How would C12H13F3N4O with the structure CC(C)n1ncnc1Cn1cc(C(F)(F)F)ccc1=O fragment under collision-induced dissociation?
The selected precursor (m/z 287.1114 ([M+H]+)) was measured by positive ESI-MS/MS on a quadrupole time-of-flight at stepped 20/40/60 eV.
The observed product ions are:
82.040 | 17
124.087 | 10
126.016 | 3
144.026 | 3
146.022 | 17
164.033 | 51
225.059 | 5
245.065 | 100
287.112 | 25
CCS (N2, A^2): 158.3
